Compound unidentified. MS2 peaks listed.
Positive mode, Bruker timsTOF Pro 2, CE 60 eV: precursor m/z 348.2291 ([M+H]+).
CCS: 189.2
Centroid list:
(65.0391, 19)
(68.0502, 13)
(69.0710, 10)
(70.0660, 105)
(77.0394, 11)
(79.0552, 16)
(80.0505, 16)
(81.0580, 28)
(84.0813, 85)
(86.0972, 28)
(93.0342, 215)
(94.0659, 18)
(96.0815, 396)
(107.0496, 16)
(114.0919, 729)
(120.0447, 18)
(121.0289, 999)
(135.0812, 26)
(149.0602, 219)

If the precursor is [M+H]+, then M = 348.2291 - 1.0073 = 347.2218 Da.
10 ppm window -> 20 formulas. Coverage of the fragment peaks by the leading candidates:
C12H29N9OS +0.7 ppm, 99%
C19H29N3O3 +2.7 ppm, 100%
C14H30ClN7O +5.1 ppm, 90%
C24H29NO -8.9 ppm, 59%
C16H31ClFN5 -9.7 ppm, 100%
Coverage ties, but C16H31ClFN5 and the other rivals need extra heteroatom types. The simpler C19H29N3O3 is right (+2.7 ppm; RDBE 7).
Assign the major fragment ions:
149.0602 C9H9O2+, loss of C10H21N3O
121.0289 C7H5O2+, loss of C12H25N3O
114.0919 C6H12NO+, loss of C13H18N2O2
96.0815 C6H10N+, loss of C13H20N2O3
93.0342 C6H5O+, loss of C13H25N3O2
Fragment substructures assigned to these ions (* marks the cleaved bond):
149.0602 *C(=O)c1ccc(OCC)cc1
121.0289 *Oc1ccc(C(*)=O)cc1
114.0919 *CCN1CCOCC1
96.0815 *CCN1CCC(*)C1
Our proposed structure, CCOc1ccc(C(=O)NC2CCN(CCN3CCOCC3)C2)cc1, matches the formula C19H29N3O3.
Note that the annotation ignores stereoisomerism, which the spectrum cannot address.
